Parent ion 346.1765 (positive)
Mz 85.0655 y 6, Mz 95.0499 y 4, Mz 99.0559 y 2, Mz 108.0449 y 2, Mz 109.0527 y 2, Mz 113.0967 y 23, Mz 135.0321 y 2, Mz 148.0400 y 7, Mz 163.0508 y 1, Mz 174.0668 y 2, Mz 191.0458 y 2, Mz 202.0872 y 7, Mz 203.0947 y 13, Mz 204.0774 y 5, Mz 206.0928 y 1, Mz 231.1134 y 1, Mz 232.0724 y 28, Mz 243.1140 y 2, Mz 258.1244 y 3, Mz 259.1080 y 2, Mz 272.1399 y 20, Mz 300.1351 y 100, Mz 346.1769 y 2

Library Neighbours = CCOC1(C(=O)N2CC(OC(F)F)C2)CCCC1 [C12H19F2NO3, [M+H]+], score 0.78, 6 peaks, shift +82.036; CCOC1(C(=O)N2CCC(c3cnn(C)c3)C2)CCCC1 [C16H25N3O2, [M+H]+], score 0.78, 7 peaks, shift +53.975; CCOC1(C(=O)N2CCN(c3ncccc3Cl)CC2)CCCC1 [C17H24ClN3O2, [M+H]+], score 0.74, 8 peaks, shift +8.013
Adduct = [M+H]+
Formula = C18H23N3O4
Fragments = 300.1351 C16H18N3O3+; 272.1399 C15H18N3O2+; 232.0724 C11H10N3O3+; 203.0947 C12H13NO2+; 113.0967 C7H13O+
Rdbe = 9
Groups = amide, benzene ring
Smiles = CCOC1(C(=O)Nc2ccc(OCc3nc(C)no3)cc2)CCCC1
Instrument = Bruker timsTOF Pro 2
Collision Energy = 20 eV
Ccs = 191.4
